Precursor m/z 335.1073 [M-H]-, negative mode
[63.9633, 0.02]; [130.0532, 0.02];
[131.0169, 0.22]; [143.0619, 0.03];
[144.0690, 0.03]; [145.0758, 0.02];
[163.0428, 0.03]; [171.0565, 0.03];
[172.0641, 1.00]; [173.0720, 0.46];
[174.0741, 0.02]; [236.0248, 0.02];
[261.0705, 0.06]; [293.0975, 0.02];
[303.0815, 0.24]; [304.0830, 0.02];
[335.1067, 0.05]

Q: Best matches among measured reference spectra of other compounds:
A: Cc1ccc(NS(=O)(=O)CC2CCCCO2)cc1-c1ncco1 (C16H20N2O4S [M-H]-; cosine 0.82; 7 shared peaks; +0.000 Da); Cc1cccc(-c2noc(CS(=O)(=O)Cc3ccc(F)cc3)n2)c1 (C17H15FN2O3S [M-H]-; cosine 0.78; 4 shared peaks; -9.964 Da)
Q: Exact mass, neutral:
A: 336.1144
Q: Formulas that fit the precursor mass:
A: C16H20N2O4S (+0.6 ppm), C10H21N6O3PS (+3.7 ppm), C13H18F2N2O6 (+3.8 ppm); 75 CHNOPSFCl formulas within 10 ppm
Q: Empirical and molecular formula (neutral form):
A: C16H20N2O4S
Q: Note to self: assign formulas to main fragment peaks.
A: 303.0815 C15H15N2O3S-; 173.0720 C10H9N2O-; 131.0169 C5H7O2S-
Q: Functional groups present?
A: methoxy; aniline nitrogen; sulfonamide; benzene ring
Q: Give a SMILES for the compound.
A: n1ccoc1-c1cccc(NS(=O)(=O)CC(OC)C2CC2)c1C
Q: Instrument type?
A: Bruker timsTOF Pro 2
Q: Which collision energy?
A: 40 eV
Q: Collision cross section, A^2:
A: 179.3
